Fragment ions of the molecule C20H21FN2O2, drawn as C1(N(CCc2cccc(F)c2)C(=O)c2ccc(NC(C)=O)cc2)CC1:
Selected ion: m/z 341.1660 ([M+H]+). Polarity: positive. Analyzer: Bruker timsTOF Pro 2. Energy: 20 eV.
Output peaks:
strong (>30%): 162.056
medium (5-30%): 120.045
weak (<5%): 341.167 121.029
CCS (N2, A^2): 180.0
